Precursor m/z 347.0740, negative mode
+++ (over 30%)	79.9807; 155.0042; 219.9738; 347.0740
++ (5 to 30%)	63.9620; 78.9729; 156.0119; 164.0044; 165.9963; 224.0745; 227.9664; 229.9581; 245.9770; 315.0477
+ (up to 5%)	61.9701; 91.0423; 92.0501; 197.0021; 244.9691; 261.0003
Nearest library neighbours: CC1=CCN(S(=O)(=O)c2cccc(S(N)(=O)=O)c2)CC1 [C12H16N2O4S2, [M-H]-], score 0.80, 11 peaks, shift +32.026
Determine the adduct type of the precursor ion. [M-H]-
Candidate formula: C13H20N2O5S2
Identify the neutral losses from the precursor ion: CH4O (methanol) to 315.0477
Candidate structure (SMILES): COC1CC(NS(=O)(=O)c2cccc(S(N)(=O)=O)c2)C1(C)C
MS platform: Orbitrap ID-X
Which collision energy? merged NCE 20/30/60
